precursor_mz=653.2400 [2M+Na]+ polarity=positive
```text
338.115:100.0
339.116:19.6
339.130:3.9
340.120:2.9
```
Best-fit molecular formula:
C13H21N3O4S
SMILES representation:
CNC(=O)c1cc(S(=O)(=O)N(C)C2(CO)CCC2)cn1C
MS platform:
Bruker timsTOF Pro 2
Energy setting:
60 eV
CCS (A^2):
265.7
